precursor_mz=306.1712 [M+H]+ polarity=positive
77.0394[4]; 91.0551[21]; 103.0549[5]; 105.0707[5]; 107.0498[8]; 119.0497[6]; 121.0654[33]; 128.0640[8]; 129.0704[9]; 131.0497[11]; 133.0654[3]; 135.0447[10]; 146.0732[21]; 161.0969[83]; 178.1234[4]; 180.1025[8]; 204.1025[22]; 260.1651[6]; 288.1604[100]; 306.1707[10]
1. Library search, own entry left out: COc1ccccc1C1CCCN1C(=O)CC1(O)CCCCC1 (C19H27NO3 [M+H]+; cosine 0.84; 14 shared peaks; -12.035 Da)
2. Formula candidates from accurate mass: C17H23NO4 (+4.0 ppm), C15H25F2NOS (+4.7 ppm), C14H27NO4S (-7.1 ppm), C11H24N5O3P (+7.4 ppm), C10H20FN7O3 (+9.0 ppm); 19 CHNOPSFCl formulas within 10 ppm
3. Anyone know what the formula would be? C17H23NO4
4. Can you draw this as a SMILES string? COc1ccc(C2CCN(C(=O)CC(C)(C)C(=O)O)C2)cc1
5. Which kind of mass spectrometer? Bruker timsTOF Pro 2
6. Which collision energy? 20/40/60 eV combined
7. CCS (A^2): 176.3
